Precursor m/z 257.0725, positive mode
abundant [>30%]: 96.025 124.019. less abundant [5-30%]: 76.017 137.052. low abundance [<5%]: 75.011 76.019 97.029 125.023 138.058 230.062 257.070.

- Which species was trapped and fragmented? [M+H-CH3OH]+
- Best-fit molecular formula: C15H13FN2O3
- Precursor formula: C14H10FN2O2+
- The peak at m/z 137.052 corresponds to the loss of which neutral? C7H4O2
- What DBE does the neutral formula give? 10
- Canonical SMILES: COC(=O)c1ccccc1N(C)C(=O)c1cncc(F)c1
- Which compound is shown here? methyl 2-(N-methyl-5-fluoropyridine-3-amido)benzoate
- Instrument: Bruker timsTOF Pro 2
- Collision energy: 40 eV
- Collision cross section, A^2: 151.2
